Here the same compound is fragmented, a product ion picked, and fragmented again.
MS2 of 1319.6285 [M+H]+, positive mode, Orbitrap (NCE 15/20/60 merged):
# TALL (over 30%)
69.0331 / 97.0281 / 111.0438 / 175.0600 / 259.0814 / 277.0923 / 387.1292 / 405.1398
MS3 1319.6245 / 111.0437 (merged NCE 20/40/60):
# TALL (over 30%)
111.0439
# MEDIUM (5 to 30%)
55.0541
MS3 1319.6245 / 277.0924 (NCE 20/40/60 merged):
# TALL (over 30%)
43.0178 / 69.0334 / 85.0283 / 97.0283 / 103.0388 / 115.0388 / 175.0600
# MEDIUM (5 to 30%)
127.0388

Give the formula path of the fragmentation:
C63H99O29+, minus C57H92O27 gives C6H7O2+
C63H99O29+, minus C52H82O21 gives C11H17O8+
formula: C63H98O29
class: Prenol lipids
smiles: CC1OC(OC2C(OC(=O)C34C=CC5(C)C(=CCC6C7(C)CC(O)C(OC8OC(CO)C(O)C(O)C8OC8OCC(OC(=O)CC(C)(O)CC(=O)O)C(O)C8O)C(C)(C)C7CCC65C)C3CC(C)(C)CC4)OCC(O)C2OC2OCC(O)C(O)C2O)C(O)C(O)C1O
name: Tubeimoside 1
